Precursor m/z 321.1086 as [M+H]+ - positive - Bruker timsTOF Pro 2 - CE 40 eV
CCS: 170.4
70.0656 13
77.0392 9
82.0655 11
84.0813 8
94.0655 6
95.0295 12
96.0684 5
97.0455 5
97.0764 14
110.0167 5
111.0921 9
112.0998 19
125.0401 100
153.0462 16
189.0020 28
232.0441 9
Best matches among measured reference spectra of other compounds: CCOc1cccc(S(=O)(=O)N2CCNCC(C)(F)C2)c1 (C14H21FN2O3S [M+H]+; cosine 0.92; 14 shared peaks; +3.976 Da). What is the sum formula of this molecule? C13H18F2N2O3S. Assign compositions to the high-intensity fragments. 232.0441 C9H11FNO3S+, 189.0020 C7H6FO3S+, 125.0401 C7H6FO+, 112.0998 C6H12N2+, 97.0764 C5H9N2+, 95.0295 C6H4F+, 82.0655 C5H8N+, 70.0656 C4H8N+. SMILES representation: COc1cc(S(=O)(=O)N2CCNCC(C)(F)C2)ccc1F.
